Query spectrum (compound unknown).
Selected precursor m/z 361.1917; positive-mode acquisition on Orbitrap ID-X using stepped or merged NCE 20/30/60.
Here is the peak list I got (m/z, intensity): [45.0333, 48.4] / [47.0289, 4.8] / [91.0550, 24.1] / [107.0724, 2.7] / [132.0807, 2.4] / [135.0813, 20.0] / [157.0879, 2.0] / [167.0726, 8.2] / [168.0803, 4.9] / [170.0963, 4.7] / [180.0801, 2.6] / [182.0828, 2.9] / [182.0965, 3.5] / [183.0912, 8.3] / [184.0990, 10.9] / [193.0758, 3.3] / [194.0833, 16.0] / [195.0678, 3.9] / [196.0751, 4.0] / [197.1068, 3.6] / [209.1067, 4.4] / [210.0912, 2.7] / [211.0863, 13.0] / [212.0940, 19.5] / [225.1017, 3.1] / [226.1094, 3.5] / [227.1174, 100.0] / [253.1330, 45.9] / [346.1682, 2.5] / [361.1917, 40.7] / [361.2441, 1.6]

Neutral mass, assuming [M+H]+: 361.1917 - 1.0073 = 360.1844 Da.
Got 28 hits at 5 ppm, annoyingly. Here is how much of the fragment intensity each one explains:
C12H29FN4O5S +0.4 ppm, 87%
C20H25FN2O3 -1.4 ppm, 99%
C11H27F2N6O3P -1.7 ppm, 82%
C23H24N2O2 +1.8 ppm, 87%
C13H22F2N8O2 +2.9 ppm, 90%
Top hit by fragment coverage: C20H25FN2O3 [-1.4 ppm, RDBE 9]
Annotated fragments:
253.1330 C16H17N2O+, loss of C4H9FO2
227.1174 C14H15N2O+, loss of C6H11FO2
135.0813 C6H12FO2+, loss of C14H14N2O
91.0550 C4H8FO+, loss of C16H18N2O2
45.0333 C2H5O+, loss of C18H21FN2O2
Give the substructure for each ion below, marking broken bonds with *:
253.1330 *CCOc1ccc(C=Cc2ccc(NC)cc2)cn1
227.1174 *Oc1ccc(C=Cc2ccc(NC)cc2)cn1
135.0813 *CCOCCOCCF
91.0550 *CCOCCF
Everything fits Flobetapir, C20H25FN2O3, SMILES C(=Cc1ccc(OCCOCCOCCF)nc1)c1ccc(NC)cc1.
